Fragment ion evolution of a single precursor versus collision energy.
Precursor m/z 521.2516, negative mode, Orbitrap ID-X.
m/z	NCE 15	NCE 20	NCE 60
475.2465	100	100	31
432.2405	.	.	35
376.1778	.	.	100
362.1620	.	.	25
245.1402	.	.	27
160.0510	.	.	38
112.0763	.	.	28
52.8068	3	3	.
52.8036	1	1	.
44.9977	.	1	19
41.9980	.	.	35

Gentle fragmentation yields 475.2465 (C26H31N6O3-) as the main ion, while stronger fragmentation makes 376.1778 (C21H22N5O2-) the main ion.
Q: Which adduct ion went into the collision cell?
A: [M+HCOO]-
Q: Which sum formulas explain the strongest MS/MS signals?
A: 475.2465 C26H31N6O3-, 432.2405 C25H30N5O2-, 376.1778 C21H22N5O2-, 362.1620 C20H20N5O2-, 245.1402 C13H17N4O-, 160.0510 C8H6N3O-, 112.0763 C6H10NO-, 41.9980 CNO-
Q: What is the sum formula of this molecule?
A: C26H32N6O3
Q: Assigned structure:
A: C(N)(=O)C1CCCN(c2ccc(C(=O)Nc3ccc(N4CCN(C(=O)C5CC5)CC4)nc3)cc2)C1
